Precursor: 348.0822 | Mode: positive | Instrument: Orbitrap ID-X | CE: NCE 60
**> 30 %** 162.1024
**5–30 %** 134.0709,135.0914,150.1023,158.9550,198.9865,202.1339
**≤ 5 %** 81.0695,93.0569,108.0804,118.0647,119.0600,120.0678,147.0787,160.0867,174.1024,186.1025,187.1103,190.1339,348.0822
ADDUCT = [M+H]+
NEUTRAL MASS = 347.0746
PRECURSOR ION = C15H19BrN5+
FRAGMENTS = 202.1339 C12H16N3+, 198.9865 C7H8BrN2+, 174.1024 C10H12N3+, 162.1024 C9H12N3+, 158.9550 C4H4BrN2+, 150.1023 C8H12N3+, 135.0914 C8H11N2+, 134.0709 C7H8N3+
FORMULA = C15H18BrN5
RDBE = 9
SMILES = Brc1cnn(CC2CN(c3ncnc4c3CCCC4)C2)c1
